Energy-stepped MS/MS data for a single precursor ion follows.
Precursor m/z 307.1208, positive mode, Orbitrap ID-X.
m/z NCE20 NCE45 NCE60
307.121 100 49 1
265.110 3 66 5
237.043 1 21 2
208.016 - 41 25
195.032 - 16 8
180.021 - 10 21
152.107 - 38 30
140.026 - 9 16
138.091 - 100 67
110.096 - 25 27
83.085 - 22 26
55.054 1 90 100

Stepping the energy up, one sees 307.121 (C16H20ClN2O2+) lose its lead to 55.054 (C4H7+).
1. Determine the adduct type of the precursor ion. [M+H]+
2. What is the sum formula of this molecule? C16H19ClN2O2
3. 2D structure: O=C1CC(N2CCCCCC2)C(=O)N1c1ccc(Cl)cc1
